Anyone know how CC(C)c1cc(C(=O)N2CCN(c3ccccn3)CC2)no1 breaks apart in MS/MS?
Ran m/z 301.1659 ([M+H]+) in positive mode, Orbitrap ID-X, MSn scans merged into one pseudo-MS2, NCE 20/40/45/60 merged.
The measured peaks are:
peak 51.023 / 78 (C4H3+)
peak 78.034 / 124 (C5H4N+)
peak 95.060 / 120 (C5H7N2+)
peak 96.044 / 196 (C5H6NO+)
peak 121.076 / 446 (C7H9N2+)
peak 137.071 / 110 (C7H9N2O+)
peak 147.092 / 162 (C9H11N2+)
peak 148.087 / 137 (C8H10N3+)
peak 156.065 / 225
peak 181.097 / 210 (C9H13N2O2+)
peak 190.098 / 85 (C10H12N3O+)
peak 301.166 / 999 (C16H21N4O2+)
